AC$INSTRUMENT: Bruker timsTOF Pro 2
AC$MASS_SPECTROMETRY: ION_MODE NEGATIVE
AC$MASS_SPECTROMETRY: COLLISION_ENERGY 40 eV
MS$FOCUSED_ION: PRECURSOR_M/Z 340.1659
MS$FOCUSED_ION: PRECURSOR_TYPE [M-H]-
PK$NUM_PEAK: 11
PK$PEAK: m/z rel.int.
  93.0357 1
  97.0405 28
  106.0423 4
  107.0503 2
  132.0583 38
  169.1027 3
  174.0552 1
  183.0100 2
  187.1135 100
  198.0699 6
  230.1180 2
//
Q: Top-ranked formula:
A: C19H23N3O3
Q: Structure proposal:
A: Cc1noc(CCNC(=O)C2CC23CC(C)(C)Oc2ccccc23)n1
